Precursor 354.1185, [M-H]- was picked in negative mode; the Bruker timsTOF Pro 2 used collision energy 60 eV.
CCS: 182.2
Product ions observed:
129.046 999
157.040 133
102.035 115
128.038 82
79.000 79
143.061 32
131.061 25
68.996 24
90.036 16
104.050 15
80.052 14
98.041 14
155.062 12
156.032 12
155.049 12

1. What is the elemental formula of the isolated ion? C15H15F3N5O2-
2. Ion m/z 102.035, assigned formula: C7H4N-
3. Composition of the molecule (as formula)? C15H16F3N5O2
4. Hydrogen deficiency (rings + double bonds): 9
5. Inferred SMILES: CC1C(C(F)(F)F)OCCN1C(=O)Cc1ccc(-n2cnnn2)cc1
